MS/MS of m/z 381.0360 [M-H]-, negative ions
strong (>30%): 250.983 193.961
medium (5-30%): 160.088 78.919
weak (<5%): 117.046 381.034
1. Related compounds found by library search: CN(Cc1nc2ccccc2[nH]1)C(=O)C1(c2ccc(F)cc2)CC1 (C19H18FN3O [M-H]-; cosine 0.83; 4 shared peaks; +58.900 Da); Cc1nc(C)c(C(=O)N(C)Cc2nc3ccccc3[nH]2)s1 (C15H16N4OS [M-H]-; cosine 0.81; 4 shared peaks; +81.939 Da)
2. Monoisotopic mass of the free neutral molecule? 382.0429
3. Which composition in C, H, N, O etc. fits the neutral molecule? C18H15BrN4O
4. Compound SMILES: CN(Cc1nc2ccccc2[nH]1)C(=O)c1cc2cc(Br)ccc2[nH]1
5. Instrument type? Bruker timsTOF Pro 2
6. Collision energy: 40 eV
7. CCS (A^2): 181.8
